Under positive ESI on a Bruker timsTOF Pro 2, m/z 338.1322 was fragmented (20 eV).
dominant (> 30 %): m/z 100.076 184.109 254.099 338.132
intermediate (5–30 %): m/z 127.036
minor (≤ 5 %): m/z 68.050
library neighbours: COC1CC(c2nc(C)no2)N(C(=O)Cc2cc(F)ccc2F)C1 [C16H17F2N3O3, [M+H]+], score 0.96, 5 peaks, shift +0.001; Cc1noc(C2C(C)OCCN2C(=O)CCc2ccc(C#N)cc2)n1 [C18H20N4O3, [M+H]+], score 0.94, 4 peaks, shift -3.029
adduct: [M+H]+
formula: C16H17F2N3O3
rdbe: 9
smiles: COC1CC(c2nc(C)no2)N(C(=O)Cc2ccc(F)cc2F)C1
